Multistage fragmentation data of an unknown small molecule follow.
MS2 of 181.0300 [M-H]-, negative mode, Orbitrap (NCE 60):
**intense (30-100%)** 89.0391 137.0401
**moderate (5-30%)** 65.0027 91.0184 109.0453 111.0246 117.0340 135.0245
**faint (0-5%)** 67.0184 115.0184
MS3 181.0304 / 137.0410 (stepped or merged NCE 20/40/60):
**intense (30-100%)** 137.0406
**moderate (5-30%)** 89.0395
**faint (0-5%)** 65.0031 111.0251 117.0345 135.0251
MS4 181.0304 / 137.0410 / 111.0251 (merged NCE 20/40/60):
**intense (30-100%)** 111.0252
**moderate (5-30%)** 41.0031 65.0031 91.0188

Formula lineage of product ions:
C9H6FO3-, minus CO2 gives C8H6FO-, minus C2H2 gives C6H4FO-
{"formula": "C9H7FO3", "smiles": "O=C(O)C1Cc2cccc(F)c2O1"}
